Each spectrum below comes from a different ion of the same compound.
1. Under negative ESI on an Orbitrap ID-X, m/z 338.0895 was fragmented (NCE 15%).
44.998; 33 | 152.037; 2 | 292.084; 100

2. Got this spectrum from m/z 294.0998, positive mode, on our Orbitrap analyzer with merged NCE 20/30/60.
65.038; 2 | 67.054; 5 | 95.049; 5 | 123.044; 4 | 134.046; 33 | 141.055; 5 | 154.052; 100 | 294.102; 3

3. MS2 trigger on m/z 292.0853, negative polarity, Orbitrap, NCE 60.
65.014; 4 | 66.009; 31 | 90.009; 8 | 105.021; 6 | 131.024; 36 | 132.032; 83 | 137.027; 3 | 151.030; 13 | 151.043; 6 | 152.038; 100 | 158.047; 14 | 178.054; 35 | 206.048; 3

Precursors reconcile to 293.0913 from 338.0895 as [M+HCOO]-; 293.0925 from 294.0998 as [M+H]+; 293.0926 from 292.0853 as [M-H]-.
- From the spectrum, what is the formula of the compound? C12H12FN5O3
- Peak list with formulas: from the [M+H]+ precursor, 154.052 C5H5FN5+; 141.055 C7H9O3+; 134.046 C5H4N5+; 95.049 C6H7O+; 67.054 C5H7+
- Substance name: Islatravir
- Inferred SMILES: C1(C#C)(CO)OC(n2cnc3c(N)nc(F)nc32)CC1O
